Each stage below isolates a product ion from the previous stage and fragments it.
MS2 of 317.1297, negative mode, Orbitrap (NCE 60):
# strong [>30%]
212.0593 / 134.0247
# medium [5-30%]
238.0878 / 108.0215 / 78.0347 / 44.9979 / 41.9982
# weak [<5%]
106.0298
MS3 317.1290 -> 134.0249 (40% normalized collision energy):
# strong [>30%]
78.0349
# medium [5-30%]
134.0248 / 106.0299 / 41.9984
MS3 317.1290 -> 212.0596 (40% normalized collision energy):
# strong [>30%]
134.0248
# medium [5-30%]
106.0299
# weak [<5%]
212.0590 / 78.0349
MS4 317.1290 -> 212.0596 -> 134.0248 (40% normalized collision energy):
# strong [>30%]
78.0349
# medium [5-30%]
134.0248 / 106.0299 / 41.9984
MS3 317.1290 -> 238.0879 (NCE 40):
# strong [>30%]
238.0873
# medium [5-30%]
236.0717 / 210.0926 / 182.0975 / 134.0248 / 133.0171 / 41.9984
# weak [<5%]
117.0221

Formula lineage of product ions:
C20H17N2O2- -(C13H13N)-> C7H4NO2-
C20H17N2O2- -(C8H9)-> C12H8N2O2- -(C5H4N)-> C7H4NO2-
C20H17N2O2- -(C5H5N)-> C15H12NO2-
ADDUCT: [M-H]-
FORMULA: C20H18N2O2
SMILES: Cc1ccc(Oc2ccc(NC(=O)c3ccncc3)cc2)cc1C
